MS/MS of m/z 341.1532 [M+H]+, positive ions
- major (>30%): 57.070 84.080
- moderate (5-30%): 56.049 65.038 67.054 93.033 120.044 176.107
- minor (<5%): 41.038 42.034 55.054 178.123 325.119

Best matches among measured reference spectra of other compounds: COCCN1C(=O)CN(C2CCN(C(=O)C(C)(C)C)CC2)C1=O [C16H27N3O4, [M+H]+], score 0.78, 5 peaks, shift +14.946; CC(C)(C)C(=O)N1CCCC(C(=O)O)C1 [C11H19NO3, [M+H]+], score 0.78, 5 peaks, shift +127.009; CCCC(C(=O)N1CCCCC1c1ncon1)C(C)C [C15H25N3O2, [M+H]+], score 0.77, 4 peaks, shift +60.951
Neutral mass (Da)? 340.1457
Which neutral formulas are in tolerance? C16H24N2O4S (+0.7 ppm), C15H26ClFO5 (+1.9 ppm), C9H18F6N6O (+3.8 ppm); 32 CHNOPSFCl formulas within 5 ppm
So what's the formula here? C16H24N2O4S
Are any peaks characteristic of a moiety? 57.070 = butyl cation
Give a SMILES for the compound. CC(C)(C)C(=O)Nc1ccc(S(=O)(=O)NCC2CCCO2)cc1
MS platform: Orbitrap ID-X
Which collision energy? 60% (normalized)
